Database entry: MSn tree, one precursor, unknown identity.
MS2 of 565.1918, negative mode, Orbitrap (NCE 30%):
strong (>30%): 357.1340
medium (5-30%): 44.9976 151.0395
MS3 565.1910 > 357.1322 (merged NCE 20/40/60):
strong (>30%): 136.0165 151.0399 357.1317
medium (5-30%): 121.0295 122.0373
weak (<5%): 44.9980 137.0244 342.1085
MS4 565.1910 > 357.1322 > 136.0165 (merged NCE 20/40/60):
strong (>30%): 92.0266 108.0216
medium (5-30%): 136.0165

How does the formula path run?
C27H33O13- -(C7H12O7)-> C20H21O6- -(C13H17O3)-> C7H4O3-
Q: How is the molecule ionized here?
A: [M+HCOO]-
Q: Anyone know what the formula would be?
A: C26H32O11
Q: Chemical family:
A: Lignan glycosides
Q: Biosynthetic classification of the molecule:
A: Shikimates and Phenylpropanoids > Lignans
Q: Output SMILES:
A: COc1cc(C2OCC3C(c4ccc(OC5OC(CO)C(O)C(O)C5O)c(OC)c4)OCC23)ccc1O
Q: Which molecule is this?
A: Epipinoresinol-4'-O-|A-D-glucoside
